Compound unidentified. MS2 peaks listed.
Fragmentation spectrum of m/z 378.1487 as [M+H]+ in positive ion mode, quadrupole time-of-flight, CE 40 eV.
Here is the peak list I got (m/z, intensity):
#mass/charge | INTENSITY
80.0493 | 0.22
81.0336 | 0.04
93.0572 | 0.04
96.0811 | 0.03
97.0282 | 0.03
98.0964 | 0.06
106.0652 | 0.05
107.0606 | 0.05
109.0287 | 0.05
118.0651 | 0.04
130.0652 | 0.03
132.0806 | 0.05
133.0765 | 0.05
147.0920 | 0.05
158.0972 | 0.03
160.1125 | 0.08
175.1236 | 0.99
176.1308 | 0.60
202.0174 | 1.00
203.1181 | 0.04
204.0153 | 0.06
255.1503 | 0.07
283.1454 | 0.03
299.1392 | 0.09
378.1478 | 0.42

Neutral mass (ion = [M+H]+): 378.1487 - 1.0073 = 377.1414 Da.
Mass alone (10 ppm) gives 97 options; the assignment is C18H23N3O4S, error +1.3 ppm, RDBE 9.
Product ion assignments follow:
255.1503 C16H19N2O+, loss of C2H5NO3S
202.0174 C7H8NO4S+, loss of C11H16N2
176.1308 C11H16N2+, loss of C7H8NO4S
175.1236 C11H15N2+, loss of C7H9NO4S
160.1125 C11H14N+, loss of C7H10N2O4S
132.0806 C9H10N+, loss of C9H14N2O4S
106.0652 C7H8N+, loss of C11H16N2O4S
98.0964 C6H12N+, loss of C12H12N2O4S
80.0493 C5H6N+, loss of C13H18N2O4S
Candidate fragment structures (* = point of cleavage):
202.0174 *C(=O)c1cc(S(=O)(=O)NC)oc1C
176.1308 *N1CCCCCC1c1ccncc1
175.1236 *N1CCCCCC1c1ccncc1
160.1125 *CCCCCC(*)c1ccncc1
What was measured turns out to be CNS(=O)(=O)c1cc(C(=O)N2CCCCCC2c2ccncc2)c(C)o1, i.e. C18H23N3O4S.
